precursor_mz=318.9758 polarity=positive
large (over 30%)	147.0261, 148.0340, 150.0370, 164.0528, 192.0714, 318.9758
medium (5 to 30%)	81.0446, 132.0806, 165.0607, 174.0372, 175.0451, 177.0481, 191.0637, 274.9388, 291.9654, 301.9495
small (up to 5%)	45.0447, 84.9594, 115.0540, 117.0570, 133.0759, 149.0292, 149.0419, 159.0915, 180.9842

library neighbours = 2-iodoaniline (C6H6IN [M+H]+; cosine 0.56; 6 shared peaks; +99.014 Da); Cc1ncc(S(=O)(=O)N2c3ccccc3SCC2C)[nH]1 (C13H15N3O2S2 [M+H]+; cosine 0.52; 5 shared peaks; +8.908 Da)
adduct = [M+H]+
neutral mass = 317.9688
formula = C10H11IN2S
rdbe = 6
groups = thiophene
smiles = Cc1sc(C)c(C2C=CNC=N2)c1I
instrument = Orbitrap ID-X
collision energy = stepped or merged NCE 20/30/60
